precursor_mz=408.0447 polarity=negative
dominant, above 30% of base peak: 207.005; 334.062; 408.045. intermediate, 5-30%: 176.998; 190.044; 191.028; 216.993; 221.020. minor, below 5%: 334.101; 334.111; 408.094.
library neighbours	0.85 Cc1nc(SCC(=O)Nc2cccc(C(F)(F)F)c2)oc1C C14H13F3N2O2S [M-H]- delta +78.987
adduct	[M-H]-
formula	C18H14F3N3OS2
smiles	O=C(CSc1ncnc2sc3c(c12)CCC3)Nc1cccc(C(F)(F)F)c1
instrument	Orbitrap ID-X
collision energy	NCE 20
